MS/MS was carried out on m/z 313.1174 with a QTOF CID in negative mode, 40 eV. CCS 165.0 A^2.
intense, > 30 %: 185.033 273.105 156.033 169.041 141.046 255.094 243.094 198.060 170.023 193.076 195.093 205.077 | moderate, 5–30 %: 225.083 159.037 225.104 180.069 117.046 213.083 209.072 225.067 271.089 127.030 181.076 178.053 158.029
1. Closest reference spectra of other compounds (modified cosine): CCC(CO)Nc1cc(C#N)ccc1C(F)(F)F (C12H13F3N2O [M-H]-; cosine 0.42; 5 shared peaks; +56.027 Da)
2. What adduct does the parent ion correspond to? [M-H]-
3. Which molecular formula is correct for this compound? C15H17F3N2O2
4. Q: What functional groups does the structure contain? alcohol, aniline nitrogen, nitrile, benzene ring, trifluoromethyl
5. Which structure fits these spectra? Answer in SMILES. N#Cc1ccc(C(F)(F)F)c(NCC2(CCO)CCOC2)c1
6. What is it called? 3-({[3-(2-hydroxyethyl)oxolan-3-yl]methyl}amino)-4-(trifluoromethyl)benzonitrile
